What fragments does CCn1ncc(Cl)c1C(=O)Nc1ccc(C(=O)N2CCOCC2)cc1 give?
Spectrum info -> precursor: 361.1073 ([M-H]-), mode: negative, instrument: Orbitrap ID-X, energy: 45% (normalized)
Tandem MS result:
73.9797 4
100.9905 100
102.0109 13
129.0217 23
